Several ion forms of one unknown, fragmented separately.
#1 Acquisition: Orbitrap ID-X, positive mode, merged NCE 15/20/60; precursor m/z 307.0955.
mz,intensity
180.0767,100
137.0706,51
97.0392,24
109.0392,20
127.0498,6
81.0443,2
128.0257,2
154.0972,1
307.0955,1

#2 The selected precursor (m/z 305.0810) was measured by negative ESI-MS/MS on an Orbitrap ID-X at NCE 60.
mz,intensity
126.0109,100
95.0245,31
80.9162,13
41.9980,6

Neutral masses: 306.0882 from 307.0955 as [M+H]+; 306.0883 from 305.0810 as [M-H]-.
1. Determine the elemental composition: C14H15ClN4O2
2. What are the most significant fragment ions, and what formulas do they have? from the [M+H]+ precursor, 180.0767 C8H10N3O2+; 137.0706 C7H9N2O+; 109.0392 C5H5N2O+; 97.0392 C4H5N2O+
3. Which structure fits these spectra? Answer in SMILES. O=C(NCCCn1ncccc1=O)Nc1ccc(Cl)cc1
